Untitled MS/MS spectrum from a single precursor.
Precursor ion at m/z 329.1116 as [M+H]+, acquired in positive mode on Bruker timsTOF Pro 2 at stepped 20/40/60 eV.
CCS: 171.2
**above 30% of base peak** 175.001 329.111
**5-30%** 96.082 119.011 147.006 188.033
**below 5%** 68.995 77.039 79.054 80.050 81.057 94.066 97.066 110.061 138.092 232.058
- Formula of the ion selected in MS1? C15H16F3N2O3+
- Chemical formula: C15H15F3N2O3
- rdbe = 8
- Which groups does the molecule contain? amide; phenol; benzene ring; aryl fluoride
- Identify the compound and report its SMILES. Cc1noc(C)c1CCCNC(=O)c1cc(F)c(F)c(O)c1F
